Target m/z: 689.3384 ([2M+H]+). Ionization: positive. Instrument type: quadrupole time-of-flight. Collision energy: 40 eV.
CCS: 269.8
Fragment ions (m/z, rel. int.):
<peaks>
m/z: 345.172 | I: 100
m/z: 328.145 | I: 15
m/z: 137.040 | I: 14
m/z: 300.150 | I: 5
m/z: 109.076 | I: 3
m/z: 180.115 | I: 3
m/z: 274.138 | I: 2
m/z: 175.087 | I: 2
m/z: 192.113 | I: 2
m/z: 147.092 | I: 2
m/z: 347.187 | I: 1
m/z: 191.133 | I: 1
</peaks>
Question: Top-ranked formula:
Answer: C18H21FN4O2
Question: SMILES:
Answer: Cc1cccc(C(=O)N2CC(C(N)=O)C(c3cnn(C)c3C)C2)c1F
Question: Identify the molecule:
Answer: (3R,4S)-4-(1,5-dimethyl-1H-pyrazol-4-yl)-1-(2-fluoro-3-methylbenzoyl)pyrrolidine-3-carboxamide
